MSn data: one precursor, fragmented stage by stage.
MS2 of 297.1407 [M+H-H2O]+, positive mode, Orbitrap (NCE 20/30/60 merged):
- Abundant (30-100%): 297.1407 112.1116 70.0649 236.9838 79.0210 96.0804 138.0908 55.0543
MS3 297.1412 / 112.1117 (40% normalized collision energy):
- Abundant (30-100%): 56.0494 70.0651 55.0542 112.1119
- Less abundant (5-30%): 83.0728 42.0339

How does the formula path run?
C15H19F2N2O2+, minus C8H5F2NO2 gives C7H14N+
1. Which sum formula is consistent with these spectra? C15H20F2N2O3
2. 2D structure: CCC1(O)CCN(C(=O)Nc2cc(F)c(F)cc2OC)CC1
